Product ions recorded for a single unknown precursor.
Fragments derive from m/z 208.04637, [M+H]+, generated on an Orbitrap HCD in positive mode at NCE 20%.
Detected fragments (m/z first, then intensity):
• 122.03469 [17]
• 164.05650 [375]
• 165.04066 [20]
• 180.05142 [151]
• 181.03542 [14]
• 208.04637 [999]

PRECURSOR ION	C7H6N5O3+
NEUTRAL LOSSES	CO (carbon monoxide) to 180.05142, CO2 (carbon dioxide) to 164.05650
FORMULA	C7H5N5O3
NP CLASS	Alkaloids; Pseudoalkaloids
SMILES	Nc1nc(=O)c2nc(C(=O)O)cnc2[nH]1
NAME	pterin-6-carboxylic acid
